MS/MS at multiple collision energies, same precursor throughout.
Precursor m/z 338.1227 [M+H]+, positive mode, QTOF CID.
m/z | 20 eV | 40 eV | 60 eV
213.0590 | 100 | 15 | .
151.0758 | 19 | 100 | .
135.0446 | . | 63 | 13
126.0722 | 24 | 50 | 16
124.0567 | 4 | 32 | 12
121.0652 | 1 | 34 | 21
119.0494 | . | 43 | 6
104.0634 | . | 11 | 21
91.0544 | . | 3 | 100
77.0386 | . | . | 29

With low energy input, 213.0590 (C10H13O3S+) is the prominent product ion; with high energy input, 91.0544 (C7H7+) is.
Question: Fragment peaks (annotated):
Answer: 213.0590 C10H13O3S+; 126.0722 C7H9FN+; 124.0567 C7H7FN+; 91.0544 C7H7+; 77.0386 C6H5+
Question: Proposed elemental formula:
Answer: C17H20FNO3S
Question: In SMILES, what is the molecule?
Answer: COc1cc(C(C)Nc2ccc(C)c(F)c2)ccc1S(C)(=O)=O
